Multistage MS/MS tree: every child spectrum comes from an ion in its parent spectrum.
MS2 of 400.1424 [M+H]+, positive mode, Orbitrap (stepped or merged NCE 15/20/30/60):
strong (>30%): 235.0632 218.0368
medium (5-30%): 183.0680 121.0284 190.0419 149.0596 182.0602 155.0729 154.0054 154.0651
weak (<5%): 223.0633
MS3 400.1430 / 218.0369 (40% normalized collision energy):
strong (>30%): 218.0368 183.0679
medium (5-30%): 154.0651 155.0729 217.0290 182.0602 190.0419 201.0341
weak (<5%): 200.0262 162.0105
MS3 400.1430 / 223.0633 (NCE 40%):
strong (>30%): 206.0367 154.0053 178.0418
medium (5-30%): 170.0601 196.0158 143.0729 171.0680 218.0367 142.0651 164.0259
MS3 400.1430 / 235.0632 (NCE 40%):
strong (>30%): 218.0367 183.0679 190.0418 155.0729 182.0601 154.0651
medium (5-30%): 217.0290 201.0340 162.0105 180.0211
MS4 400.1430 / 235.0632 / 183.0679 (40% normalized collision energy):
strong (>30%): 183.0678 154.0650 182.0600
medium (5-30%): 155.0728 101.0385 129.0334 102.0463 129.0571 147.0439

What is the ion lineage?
C21H23ClN3O3+, minus C9H14N2O2 gives C12H9ClNO+
C21H23ClN3O3+, minus C10H11NO2 gives C11H12ClN2O+
C21H23ClN3O3+, minus C9H11NO2 gives C12H12ClN2O+, minus C3O gives C9H12ClN2+
FORMULA	C21H22ClN3O3
SMILES	C1(=O)NC2(CCN(C(=O)c3ccc(OCC)cc3)CC2)Nc2c(Cl)cccc21
NAME	8'-CHLORO-1-(4-ETHOXYBENZOYL)-3',4'-DIHYDRO-1'H-SPIRO[PIPERIDINE-4,2'-QUINAZOLIN]-4'-ONE
